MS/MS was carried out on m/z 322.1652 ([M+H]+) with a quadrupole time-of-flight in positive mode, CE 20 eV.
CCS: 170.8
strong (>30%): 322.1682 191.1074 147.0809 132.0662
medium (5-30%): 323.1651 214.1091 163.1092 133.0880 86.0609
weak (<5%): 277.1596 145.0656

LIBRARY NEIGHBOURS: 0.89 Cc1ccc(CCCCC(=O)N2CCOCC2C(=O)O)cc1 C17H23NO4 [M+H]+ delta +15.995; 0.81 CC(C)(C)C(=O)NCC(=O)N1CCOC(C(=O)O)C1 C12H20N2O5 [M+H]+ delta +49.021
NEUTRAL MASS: 321.1576
CANDIDATE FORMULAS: C17H23NO5 (+0.9 ppm), C10H20FN7O4 (+5.7 ppm), C21H23NS (+8.7 ppm); 28 CHNOPSFCl formulas within 10 ppm
FORMULA: C17H23NO5
FRAGMENTS: 191.1074 C12H15O2+, 147.0809 C10H11O+, 132.0662 C5H10NO3+
SMILES: COc1ccc(CCCCC(=O)N2CCOC(C(=O)O)C2)cc1
